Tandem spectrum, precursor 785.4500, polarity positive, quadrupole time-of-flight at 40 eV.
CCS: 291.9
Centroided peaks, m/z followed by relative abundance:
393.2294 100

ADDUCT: [2M+H]+
FORMULA: C23H28N4O2
FRAGMENTS: 393.2294 C23H29N4O2+
RDBE: 12
